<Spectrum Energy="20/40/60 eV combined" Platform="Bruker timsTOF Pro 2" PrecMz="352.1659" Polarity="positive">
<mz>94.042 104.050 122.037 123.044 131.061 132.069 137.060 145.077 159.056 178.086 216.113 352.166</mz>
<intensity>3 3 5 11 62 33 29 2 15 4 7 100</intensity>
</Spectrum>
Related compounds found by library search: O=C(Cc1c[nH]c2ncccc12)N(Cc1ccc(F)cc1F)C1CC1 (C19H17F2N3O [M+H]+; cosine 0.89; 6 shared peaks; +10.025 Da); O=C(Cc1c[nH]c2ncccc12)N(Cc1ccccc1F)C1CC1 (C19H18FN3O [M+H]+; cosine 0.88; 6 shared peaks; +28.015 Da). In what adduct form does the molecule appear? [M+H]+. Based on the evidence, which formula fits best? C20H21N3O3. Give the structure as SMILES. COc1cc(CN(C(=O)Cc2c[nH]c3ncccc23)C2CC2)ccc1O. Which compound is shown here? N-cyclopropyl-N-[(4-hydroxy-3-methoxyphenyl)methyl]-2-{1H-pyrrolo[2,3-b]pyridin-3-yl}acetamide.
